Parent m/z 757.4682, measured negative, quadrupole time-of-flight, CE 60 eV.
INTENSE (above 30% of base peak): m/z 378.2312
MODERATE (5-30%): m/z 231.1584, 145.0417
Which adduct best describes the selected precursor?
[2M-H]-
So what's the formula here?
C22H29N5O
Formula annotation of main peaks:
378.2312 C22H28N5O-; 145.0417 C8H5N2O-
RDBE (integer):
11
Enter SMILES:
COc1ccc(CN2CCCC(c3n[nH]c(C4CCCCC4)n3)C2)cc1C#N
